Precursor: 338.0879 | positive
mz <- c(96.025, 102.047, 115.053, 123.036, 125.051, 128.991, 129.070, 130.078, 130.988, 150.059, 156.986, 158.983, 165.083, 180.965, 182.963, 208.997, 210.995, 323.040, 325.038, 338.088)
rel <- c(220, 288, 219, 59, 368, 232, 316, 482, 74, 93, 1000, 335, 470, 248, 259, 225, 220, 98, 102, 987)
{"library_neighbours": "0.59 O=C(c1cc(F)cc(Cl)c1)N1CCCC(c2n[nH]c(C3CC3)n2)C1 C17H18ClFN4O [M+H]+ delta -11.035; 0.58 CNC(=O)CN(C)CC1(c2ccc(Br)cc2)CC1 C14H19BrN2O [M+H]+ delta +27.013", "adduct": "[M+H]+", "formula": "C16H14ClF2N3O", "fragments": "165.083 C9H10FN2+; 156.986 C7H3ClFO+; 125.051 C6H6FN2+", "smiles": "O=C(NC1CCN(c2ncccc2F)C1)c1c(F)cccc1Cl", "instrument": "Bruker timsTOF Pro 2", "collision_energy": "20/40/60 eV combined", "ccs": "169.8"}
